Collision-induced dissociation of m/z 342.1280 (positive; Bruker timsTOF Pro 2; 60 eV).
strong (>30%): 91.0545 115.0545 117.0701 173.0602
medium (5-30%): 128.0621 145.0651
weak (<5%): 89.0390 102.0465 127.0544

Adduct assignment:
[M+H]+
What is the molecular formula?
C18H19N3O2S
Inferred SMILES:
Cc1c(C(=O)N2CCN(c3nccs3)CC2)oc2c(C)cccc12
